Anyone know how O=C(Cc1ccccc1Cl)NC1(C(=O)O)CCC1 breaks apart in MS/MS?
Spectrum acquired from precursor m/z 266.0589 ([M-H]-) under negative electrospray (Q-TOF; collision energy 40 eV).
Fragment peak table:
114.057 100 C5H8NO2-
96.045 24 C5H6NO-
86.024 23 C3H4NO2-
CCS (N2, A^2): 165.2
